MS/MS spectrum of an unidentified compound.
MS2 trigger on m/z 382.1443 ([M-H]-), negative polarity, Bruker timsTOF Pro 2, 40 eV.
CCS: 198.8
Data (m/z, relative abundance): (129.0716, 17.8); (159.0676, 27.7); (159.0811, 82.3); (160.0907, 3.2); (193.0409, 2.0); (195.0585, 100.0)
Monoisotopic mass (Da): 383.1513
Molecular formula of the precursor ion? C20H21ClN5O-
Main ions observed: 195.0585 C11H12ClO-, 159.0811 C11H11O-, 159.0676 C8H7N4-
What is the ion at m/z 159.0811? C11H11O-
Loss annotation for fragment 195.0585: C9H9N5
Neutral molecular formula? C20H22ClN5O
How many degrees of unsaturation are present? 12
Substructure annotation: aniline nitrogen; benzene ring; aryl chloride
What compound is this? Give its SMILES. Clc1ccc(C2(CNc3ccc4nnc(C5CC5)n4n3)CCOCC2)cc1
